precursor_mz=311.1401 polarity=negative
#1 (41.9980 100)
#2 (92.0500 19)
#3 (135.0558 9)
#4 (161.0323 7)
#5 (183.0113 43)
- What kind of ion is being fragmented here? [M-H]-
- Formulas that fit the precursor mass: C18H20N2O3 (-0.1 ppm), C9H22FN6O3P (-0.4 ppm), C10H22ClFN6O2 (-1.0 ppm), C14H24F3O2P (+2.5 ppm), C12H26Cl2N4O (-3.2 ppm); 18 CHNOPSFCl formulas within 5 ppm
- What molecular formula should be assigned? C18H20N2O3
- Is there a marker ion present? 41.9980 = cyanate
- Predicted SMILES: c1cc(C(C)C)ccc1CNC(=O)c1cc(C(=O)O)cnc1C
- Instrument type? Orbitrap ID-X
- Energy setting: NCE 60
